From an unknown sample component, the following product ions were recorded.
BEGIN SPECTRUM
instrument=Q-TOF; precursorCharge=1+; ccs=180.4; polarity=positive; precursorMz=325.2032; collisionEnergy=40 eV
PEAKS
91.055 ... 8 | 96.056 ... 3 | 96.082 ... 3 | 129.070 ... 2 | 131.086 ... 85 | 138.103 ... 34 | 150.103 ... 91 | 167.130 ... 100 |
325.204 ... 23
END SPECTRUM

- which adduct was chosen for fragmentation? [M+H]+
- State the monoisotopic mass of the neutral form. 324.1950
- Which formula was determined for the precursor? C19H25N4O+
- Fragment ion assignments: 167.130 C8H15N4+, 150.103 C8H12N3+, 138.103 C7H12N3+, 131.086 C10H11+, 91.055 C7H7+
- What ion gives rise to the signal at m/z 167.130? C8H15N4+
- Neutral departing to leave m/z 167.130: C11H10O
- Any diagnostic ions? 91.055 = benzyl/tropylium
- Composition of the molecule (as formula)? C19H24N4O
- Note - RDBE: 10
- Groups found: amide; benzene ring
- Give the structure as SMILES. O=C(NCc1nnc2n1CCCCC2)C1CCCc2ccccc21
